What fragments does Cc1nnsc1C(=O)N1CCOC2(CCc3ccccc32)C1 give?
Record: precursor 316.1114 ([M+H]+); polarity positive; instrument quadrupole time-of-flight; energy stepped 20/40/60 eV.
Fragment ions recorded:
strong (>30%): 316.1125 [C16H18N3O2S+]
medium (5-30%): 188.1078 [C12H14NO+] 129.0707 [C10H9+] 128.0628 [C10H8+] 117.0708 [C9H9+]
weak (<5%): 216.1026 [C13H14NO2+] 147.0813 [C10H11O+] 127.0551 [C10H7+] 115.0550 [C9H7+] 91.0550 [C7H7+]
Collision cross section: 169.2
